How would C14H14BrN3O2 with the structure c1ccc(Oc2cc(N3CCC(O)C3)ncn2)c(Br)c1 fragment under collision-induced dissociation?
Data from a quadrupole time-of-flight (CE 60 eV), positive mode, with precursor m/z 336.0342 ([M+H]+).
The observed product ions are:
|Peak m/z|norm. int.|annotation|
|-----|-----|-----|
|70.066|48|C4H8N+|
|77.039|26|C6H5+|
|81.045|28|C4H5N2+|
|104.050|45||
|109.040|42||
|119.061|22|C7H7N2+|
|136.051|21|C6H6N3O+|
|154.950|79|C6H4Br+|
|160.040|100||
|162.067|22|C8H8N3O+|
|171.055|41|C10H7N2O+|
|181.960|44||
|212.083|92|C12H10N3O+|
|238.098|23|C14H12N3O+|
|249.974|22|C10H7BrN2O+|
|256.109|29|C14H14N3O2+|
